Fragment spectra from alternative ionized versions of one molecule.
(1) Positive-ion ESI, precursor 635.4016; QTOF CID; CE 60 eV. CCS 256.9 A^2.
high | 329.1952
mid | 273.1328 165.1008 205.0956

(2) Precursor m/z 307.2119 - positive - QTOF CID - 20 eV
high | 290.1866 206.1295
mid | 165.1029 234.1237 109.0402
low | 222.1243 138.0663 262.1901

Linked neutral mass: 306.2062 from 635.4016 as [2M+Na]+, 306.2046 from 307.2119 as [M+H]+
1. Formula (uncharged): C16H26N4O2
2. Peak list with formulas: from the [M+H]+ precursor, 290.1866 C16H24N3O2+, 234.1237 C12H16N3O2+, 206.1295 C11H16N3O+, 165.1029 C9H13N2O+, 109.0402 C5H5N2O+
3. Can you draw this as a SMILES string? Cc1cc(C(=O)N(CC(N)=O)C2CCCC2)nn1C(C)(C)C
